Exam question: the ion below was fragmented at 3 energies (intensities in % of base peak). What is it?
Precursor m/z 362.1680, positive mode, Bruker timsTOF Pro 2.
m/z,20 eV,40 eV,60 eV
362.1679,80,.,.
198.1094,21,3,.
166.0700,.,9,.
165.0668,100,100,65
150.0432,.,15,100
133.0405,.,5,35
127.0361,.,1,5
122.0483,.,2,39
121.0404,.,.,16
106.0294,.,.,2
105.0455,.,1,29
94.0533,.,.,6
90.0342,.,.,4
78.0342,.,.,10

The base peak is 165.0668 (C8H9N2O2+) when the collision energy is low and 150.0432 (C7H6N2O2+) when it is high.
{"adduct": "[M+H]+", "fragments": "198.1094 C11H14F2N+, 165.0668 C8H9N2O2+, 150.0432 C7H6N2O2+", "formula": "C19H21F2N3O2", "smiles": "COc1ccc(NC(=O)N2CCCC(c3cc(F)ccc3F)C2)c(C)n1"}
